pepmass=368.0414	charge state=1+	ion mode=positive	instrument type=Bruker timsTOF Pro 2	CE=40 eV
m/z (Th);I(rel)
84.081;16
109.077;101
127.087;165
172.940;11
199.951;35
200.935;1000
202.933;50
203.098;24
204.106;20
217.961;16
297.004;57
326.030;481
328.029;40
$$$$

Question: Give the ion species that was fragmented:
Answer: [M+H]+
Question: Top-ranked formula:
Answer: C15H15BrFN3O2
Question: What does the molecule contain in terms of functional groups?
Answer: amide, benzene ring, piperidine, aryl fluoride, aryl bromide
Question: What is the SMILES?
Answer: CC(=O)N1CCCC(c2noc(-c3ccc(Br)cc3F)n2)C1
Question: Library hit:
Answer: 1-{3-[5-(4-bromo-2-fluorophenyl)-1,2,4-oxadiazol-3-yl]piperidin-1-yl}ethan-1-one
